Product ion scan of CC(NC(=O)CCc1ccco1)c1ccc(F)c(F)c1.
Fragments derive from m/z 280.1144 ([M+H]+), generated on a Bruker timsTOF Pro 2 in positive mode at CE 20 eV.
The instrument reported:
| mass | int | ion |
| --- | --- | --- |
| 81.0335 | 39 | C5H5O+ |
| 95.0490 | 6 | C6H7O+ |
| 123.0445 | 32 | C7H7O2+ |
| 138.0719 | 2 | C8H9FN+ |
| 140.0712 | 31 | C7H10NO2+ |
| 141.0516 | 100 | C8H7F2+ |
| 280.1145 | 5 | C15H16F2NO2+ |
CCS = 163.3
